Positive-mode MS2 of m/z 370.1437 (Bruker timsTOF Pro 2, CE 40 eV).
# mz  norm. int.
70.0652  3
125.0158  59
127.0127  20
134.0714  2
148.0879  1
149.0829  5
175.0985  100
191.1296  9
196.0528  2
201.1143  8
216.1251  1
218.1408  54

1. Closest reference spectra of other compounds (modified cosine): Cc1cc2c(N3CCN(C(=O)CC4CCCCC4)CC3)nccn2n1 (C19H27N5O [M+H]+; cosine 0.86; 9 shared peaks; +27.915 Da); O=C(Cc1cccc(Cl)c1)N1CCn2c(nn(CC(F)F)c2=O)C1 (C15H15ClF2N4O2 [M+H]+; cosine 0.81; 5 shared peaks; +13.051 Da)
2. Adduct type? [M+H]+
3. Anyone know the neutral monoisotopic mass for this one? 369.1356
4. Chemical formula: C19H20ClN5O
5. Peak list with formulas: 218.1408 C11H16N5+, 201.1143 C11H13N4+, 191.1296 C10H15N4+, 175.0985 C9H11N4+, 125.0158 C7H6Cl+
6. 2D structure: Cc1nnc(N2CCN(C(=O)Cc3ccccc3Cl)CC2)c(C#N)c1C
